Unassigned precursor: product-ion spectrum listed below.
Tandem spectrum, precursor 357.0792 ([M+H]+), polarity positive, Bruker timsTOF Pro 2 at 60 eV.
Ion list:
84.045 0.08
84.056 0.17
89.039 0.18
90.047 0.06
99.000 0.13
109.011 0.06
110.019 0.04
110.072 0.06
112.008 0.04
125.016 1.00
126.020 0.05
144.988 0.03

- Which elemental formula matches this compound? C14H17ClN4O3S
- Identify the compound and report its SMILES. c1ccc(Cl)c(S(=O)(=O)N2CCOCC2c2ncnn2C)c1C
